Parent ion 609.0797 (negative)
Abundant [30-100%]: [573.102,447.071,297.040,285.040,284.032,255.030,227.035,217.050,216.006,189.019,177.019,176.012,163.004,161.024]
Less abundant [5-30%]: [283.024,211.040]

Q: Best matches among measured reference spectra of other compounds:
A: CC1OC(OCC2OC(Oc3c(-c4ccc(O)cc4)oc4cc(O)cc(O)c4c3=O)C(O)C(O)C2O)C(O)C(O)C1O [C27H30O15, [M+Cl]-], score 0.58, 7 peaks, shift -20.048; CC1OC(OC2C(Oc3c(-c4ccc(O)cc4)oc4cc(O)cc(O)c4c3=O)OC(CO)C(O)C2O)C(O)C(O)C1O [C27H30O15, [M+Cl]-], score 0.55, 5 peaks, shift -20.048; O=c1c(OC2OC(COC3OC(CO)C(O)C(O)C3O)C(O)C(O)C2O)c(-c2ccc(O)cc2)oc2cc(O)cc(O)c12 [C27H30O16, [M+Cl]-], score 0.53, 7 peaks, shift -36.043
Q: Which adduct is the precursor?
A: [M+Cl]-
Q: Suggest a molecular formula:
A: C30H22O12
Q: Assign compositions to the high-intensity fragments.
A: 573.102 C30H21O12-, 285.040 C15H9O6-, 255.030 C14H7O5-, 217.050 C12H9O4-, 177.019 C9H5O4-, 176.012 C9H4O4-, 163.004 C8H3O4-, 161.024 C9H5O3-
Q: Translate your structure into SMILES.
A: O=C1Oc2cc(O)c3c(c2C12c1c(O)cc(O)cc1OC2c1ccc(O)c(O)c1)OC(c1ccc(O)c(O)c1)C(O)C3
Q: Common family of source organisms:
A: Pinaceae
Q: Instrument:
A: Orbitrap ID-X
Q: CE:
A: NCE 15/20/60 merged
